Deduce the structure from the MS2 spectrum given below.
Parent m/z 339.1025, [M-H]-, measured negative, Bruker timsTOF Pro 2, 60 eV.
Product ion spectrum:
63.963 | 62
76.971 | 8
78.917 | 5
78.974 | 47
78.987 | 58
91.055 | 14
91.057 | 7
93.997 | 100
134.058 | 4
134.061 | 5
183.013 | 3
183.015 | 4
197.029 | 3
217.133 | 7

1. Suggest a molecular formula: C15H20N2O5S
2. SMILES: Cc1cc(C(=O)O)cc(C(=O)NCC2CCN(S(C)(=O)=O)C2)c1
3. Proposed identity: 3-{[(1-methanesulfonylpyrrolidin-3-yl)methyl]carbamoyl}-5-methylbenzoic acid
